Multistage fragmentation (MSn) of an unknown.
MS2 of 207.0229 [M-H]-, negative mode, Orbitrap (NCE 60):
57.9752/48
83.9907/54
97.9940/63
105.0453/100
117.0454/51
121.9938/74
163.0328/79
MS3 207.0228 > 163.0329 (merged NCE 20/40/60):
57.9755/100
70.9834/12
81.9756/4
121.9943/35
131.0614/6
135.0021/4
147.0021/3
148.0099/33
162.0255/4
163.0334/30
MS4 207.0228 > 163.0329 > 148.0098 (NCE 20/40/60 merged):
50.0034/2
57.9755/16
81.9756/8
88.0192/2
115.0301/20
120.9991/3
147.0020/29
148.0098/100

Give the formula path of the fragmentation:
C9H7N2O2S- -(CO2)-> C8H7N2S- -(CH3)-> C7H4N2S-
{"formula": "C9H8N2O2S", "smiles": "O=C(O)c1c(C2CC2)nc2sccn12"}
